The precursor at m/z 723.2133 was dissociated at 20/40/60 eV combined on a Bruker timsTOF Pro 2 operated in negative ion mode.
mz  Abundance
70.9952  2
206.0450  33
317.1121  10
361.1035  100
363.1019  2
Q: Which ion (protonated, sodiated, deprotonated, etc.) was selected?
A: [2M-H]-
Q: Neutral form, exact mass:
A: 362.1100
Q: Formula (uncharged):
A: C18H19FN2O3S
